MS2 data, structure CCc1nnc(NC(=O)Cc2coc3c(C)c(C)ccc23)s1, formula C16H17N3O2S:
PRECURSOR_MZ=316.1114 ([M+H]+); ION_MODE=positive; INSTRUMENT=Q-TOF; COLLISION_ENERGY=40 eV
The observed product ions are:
156.023 100 "C5H6N3OS+"
159.081 45 "C11H11O+"
130.044 25 "C4H8N3S+"
113.017 11 "C4H5N2S+"
131.086 11 "C10H11+"
187.076 5 "C12H11O2+"
88.022 4
91.055 4
